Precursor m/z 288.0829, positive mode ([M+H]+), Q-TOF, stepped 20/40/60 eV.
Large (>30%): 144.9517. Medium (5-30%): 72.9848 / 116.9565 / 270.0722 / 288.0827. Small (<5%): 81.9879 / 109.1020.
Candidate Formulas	C6H9F4N7O2 (+0.8 ppm), C13H18ClNO2S (+3.3 ppm), C8H18FN3O3S2 (-6.1 ppm), C8H19Cl2N5S (+6.3 ppm), C10H16ClF2NO4 (+7.1 ppm); 44 CHNOPSFCl formulas within 10 ppm
Formula	C13H18ClNO2S
Fragments	270.0722 C13H17ClNOS+; 144.9517 C5H2ClOS+; 116.9565 C4H2ClS+; 81.9879 C4H2S+
Neutral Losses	H2O (water) to 270.0722
Smiles	O=C(c1ccsc1Cl)N1CCC(O)CC(C)(C)C1
